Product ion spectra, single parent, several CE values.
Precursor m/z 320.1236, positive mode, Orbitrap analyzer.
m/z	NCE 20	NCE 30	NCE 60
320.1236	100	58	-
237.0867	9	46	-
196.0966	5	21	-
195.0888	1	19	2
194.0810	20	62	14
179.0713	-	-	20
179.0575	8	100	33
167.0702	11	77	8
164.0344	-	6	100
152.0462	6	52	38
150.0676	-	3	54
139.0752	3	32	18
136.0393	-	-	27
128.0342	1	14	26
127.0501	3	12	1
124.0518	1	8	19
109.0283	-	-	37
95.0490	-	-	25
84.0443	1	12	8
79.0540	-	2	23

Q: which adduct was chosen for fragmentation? [M+H]+. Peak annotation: 237.0867 C11H13N2O4+, 196.0966 C10H14NO3+, 195.0888 C10H13NO3+, 194.0810 C10H12NO3+, 179.0575 C9H9NO3+, 167.0702 C9H11O3+, 150.0676 C9H10O2+, 139.0752 C8H11O2+. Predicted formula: C15H17N3O5. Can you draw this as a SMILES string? COc1cc(OC)c(OC)cc1C=NNC(=O)c1cc(C)on1.
